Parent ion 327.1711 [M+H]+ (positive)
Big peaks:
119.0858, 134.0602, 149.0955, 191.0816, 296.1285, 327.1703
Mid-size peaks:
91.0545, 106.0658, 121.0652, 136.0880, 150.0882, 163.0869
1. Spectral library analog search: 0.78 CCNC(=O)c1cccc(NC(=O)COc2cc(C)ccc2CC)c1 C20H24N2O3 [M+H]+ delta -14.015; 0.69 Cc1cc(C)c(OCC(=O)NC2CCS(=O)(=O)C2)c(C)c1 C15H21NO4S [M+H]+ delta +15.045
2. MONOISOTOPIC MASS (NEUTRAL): 326.1630
3. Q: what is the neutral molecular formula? C19H22N2O3
4. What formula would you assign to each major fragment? 296.1285 C18H18NO3+; 191.0816 C10H11N2O2+; 163.0869 C9H11N2O+; 149.0955 C10H13O+; 134.0602 C8H8NO+; 121.0652 C8H9O+; 119.0858 C9H11+; 91.0545 C7H7+
5. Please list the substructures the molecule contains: amide, benzene ring
6. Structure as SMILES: CNC(=O)c1cccc(NC(=O)COc2c(C)ccc(C)c2C)c1
7. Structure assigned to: N-methyl-3-[2-(2,3,6-trimethylphenoxy)acetamido]benzamide
8. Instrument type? Bruker timsTOF Pro 2
9. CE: stepped 20/40/60 eV
10. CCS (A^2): 192.6
